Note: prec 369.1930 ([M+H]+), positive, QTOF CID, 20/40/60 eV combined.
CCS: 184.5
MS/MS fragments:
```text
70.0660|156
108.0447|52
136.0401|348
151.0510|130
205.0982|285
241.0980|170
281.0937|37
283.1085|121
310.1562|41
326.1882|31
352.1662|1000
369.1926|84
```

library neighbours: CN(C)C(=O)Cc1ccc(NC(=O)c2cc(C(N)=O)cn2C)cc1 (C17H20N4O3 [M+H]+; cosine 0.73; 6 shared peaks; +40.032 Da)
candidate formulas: C20H24N4O3 (+2.4 ppm), C12H29ClN8OS (-4.4 ppm), C10H28N10OS2 (-8.6 ppm); 58 CHNOPSFCl formulas within 10 ppm
formula: C20H24N4O3
diagnostic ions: 70.0660 = pyrrolinium (proline/pyrrolidine immonium)
rdbe: 11
groups: amide, benzene ring, pyrrolidine
smiles: Cn1cc(C(N)=O)cc1C(=O)Nc1ccc(CCC(=O)N2CCCC2)cc1
